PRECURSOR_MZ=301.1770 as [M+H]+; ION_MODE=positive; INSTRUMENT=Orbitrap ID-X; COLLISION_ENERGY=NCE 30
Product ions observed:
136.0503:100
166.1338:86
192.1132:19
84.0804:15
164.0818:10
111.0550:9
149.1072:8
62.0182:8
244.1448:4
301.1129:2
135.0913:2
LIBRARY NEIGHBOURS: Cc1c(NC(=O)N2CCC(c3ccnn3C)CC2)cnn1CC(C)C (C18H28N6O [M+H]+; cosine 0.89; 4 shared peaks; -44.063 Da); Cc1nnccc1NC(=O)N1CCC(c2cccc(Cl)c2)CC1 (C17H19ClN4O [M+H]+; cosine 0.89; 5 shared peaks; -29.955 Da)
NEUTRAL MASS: 300.1699
CANDIDATE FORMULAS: C11H25FN2O6 (+0.2 ppm), C15H20N6O (-0.5 ppm), C17H23F3O (-1.3 ppm), C7H22ClFN10 (-1.4 ppm), C12H21FN6O2 (-4.3 ppm); 10 CHNOPSFCl formulas within 5 ppm
FORMULA: C15H20N6O
DIAGNOSTIC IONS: 84.0804 = tetrahydropyridinium (piperidine type)
SMILES: Cc1nccc(NC(=O)N2CCC(c3cnn(C)c3)CC2)n1
